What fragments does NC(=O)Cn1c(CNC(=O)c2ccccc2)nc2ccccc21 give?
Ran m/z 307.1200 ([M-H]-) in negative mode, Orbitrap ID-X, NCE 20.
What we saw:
m/z 307.1192, Int. 100; m/z 290.0927, Int. 2; m/z 289.1087, Int. 12; m/z 264.1132, Int. 58; m/z 41.9980, Int. 59
